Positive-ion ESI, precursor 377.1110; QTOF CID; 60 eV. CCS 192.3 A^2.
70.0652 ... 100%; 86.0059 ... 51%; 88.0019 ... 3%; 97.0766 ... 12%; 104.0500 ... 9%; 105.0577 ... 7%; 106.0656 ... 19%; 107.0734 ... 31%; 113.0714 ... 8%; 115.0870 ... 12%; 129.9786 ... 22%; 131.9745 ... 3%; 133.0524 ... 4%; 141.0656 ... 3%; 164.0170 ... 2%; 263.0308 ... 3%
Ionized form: [M+H]+
Top-ranked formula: C17H20N4O2S2
Elucidated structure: Cc1csc(Sc2ccc(NC(=O)NC3CCCNC3=O)c(C)c2)n1
What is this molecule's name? 3-{2-methyl-4-[(4-methyl-1,3-thiazol-2-yl)sulfanyl]phenyl}-1-(2-oxopiperidin-3-yl)urea
